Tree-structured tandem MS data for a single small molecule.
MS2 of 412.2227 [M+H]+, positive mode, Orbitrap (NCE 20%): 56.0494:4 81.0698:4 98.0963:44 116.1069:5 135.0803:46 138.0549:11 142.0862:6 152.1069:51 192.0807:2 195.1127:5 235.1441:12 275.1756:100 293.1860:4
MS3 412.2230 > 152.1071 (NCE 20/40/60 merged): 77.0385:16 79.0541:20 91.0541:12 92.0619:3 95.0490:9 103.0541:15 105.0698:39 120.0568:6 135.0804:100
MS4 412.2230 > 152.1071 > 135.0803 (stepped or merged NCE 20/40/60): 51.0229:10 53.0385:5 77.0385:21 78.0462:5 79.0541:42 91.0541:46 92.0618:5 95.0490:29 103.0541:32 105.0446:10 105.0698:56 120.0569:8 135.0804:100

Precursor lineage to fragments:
C23H30N3O4+ -(C14H16N2O3)-> C9H14NO+ -(H3N)-> C9H11O+
Formula: C23H29N3O4
Smiles: COc1ccc(CCNC(=O)NC2CCCC(OC(=O)Nc3ccccc3)C2)cc1
